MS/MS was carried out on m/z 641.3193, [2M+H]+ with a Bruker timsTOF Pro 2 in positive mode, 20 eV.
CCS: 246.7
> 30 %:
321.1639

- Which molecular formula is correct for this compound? C17H24N2O2S
- In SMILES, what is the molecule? O=C(Nc1cccc(CSC2CCCC2)c1)C1COCCN1
- Compound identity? N-{3-[(cyclopentylsulfanyl)methyl]phenyl}morpholine-3-carboxamide
